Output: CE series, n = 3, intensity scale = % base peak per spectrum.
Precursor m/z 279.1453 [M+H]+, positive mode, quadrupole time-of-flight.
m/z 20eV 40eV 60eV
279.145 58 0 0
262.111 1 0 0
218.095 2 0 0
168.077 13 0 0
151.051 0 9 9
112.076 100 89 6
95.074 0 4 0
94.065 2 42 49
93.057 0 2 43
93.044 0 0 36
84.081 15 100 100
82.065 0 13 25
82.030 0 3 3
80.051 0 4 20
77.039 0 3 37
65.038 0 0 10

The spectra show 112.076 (C6H10NO+) as the strongest signal at low energy, with 84.081 (C5H10N+) taking its place at high energy.
{"formula": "C13H18N4O3", "smiles": "NC(=O)c1cc(NC(=O)C2CCNCC2)cnc1OC"}
